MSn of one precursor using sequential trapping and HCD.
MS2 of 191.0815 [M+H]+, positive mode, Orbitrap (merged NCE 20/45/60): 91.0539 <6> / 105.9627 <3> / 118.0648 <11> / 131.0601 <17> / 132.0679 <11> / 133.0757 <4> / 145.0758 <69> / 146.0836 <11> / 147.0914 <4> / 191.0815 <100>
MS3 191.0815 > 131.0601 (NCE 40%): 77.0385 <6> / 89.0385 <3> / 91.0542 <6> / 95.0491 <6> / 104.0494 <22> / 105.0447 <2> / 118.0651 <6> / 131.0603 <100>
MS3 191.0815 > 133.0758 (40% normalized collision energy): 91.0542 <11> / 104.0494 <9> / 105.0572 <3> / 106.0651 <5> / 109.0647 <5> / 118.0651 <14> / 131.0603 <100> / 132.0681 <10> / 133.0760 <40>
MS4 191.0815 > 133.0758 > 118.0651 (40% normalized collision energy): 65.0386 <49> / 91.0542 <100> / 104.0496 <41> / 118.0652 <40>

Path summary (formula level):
C10H11N2O2+ -(C2H4O2)-> C8H7N2+
C10H11N2O2+ -(C2H2O2)-> C8H9N2+ -(HN)-> C8H8N+
1. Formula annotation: C10H10N2O2
2. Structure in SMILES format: Cc1ccc2c(c1)ncn2CC(=O)O
